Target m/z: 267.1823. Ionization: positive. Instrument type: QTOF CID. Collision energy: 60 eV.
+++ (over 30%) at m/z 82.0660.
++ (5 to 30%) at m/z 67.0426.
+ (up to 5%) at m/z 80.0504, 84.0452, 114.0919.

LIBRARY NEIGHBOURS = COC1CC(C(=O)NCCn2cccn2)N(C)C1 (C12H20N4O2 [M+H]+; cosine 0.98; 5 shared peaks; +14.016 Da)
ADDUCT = [M+H]+
NEUTRAL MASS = 266.1743
CANDIDATE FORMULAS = C13H22N4O2 (+2.8 ppm), C11H27N2O3P (-3.4 ppm), C12H26O6 (+7.8 ppm); 7 CHNOPSFCl formulas within 10 ppm
FORMULA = C13H22N4O2
SMILES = COC1CC(C(=O)NCCn2cc(C)cn2)N(C)C1
